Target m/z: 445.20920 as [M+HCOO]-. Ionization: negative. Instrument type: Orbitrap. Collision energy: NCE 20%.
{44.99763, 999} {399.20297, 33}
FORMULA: C21H28N4O4
GROUPS: amide; methoxy; benzene ring; piperidine; pyrimidine
SMILES: COc1cc(CNC(=O)CC2CCN(c3ccnc(OC)n3)CC2)cc(OC)c1
NAME: N-[(3,5-DIMETHOXYPHENYL)METHYL]-2-[1-(2-METHOXYPYRIMIDIN-4-YL)PIPERIDIN-4-YL]ACETAMIDE
